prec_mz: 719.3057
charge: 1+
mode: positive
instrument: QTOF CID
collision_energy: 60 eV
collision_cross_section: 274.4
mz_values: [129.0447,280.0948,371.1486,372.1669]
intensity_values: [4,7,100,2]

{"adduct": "[2M+Na]+", "formula": "C20H20N4O2", "groups": "amide, benzene ring, pyridine, pyrazole", "smiles": "O=C(NC(Cc1ccccc1)c1ccccn1)c1cc2n(n1)CCCO2", "name": "N-[2-phenyl-1-(pyridin-2-yl)ethyl]-5H,6H,7H-pyrazolo[3,2-b][1,3]oxazine-2-carboxamide"}
